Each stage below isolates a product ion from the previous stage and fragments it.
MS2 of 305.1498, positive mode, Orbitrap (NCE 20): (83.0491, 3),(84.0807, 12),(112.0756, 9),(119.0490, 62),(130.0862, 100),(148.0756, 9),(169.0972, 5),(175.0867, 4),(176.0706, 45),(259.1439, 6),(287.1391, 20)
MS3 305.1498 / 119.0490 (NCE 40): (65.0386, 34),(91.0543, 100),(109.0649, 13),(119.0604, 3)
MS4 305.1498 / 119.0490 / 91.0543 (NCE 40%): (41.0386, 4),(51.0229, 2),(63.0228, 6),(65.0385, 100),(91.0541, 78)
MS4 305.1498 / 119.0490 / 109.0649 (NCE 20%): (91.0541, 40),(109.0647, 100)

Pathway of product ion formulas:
C16H21N2O4+, minus C8H14N2O3 gives C8H7O+, minus CO gives C7H7+
adduct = [M+H]+
formula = C16H20N2O4
smiles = Cc1cccc(C(=O)NCC(=O)NCC2(C(=O)O)CCC2)c1
